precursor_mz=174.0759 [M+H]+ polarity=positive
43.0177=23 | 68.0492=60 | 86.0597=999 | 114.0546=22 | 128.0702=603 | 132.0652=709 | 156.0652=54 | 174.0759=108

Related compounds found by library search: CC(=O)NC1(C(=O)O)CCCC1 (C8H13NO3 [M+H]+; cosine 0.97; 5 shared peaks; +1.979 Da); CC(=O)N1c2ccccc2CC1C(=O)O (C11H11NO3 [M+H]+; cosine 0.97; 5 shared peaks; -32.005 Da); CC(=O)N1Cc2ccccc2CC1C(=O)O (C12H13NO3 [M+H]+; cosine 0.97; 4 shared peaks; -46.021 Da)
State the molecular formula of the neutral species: C7H11NO4
Can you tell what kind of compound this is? Organic acids and derivatives > Carboxylic acids and derivatives > Amino acids, peptides, and analogues
Structure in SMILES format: CC(=O)N1CC(O)CC1C(=O)O
Title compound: (2R,4S)-1-acetyl-4-hydroxypyrrolidine-2-carboxylic acid
MS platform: Orbitrap ID-X
Energy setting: NCE 20
